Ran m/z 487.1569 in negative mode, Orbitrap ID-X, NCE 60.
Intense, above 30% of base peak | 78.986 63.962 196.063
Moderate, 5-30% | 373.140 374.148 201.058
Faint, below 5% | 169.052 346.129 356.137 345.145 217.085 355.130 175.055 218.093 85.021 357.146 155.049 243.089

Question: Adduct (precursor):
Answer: [M-H]-
Question: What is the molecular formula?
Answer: C22H25FN6O4S
Question: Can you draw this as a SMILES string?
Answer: n1c(Nc2ccc(N3CCOCC3)cc2OC)ncc(F)c1Nc1ccccc1NS(C)(=O)=O
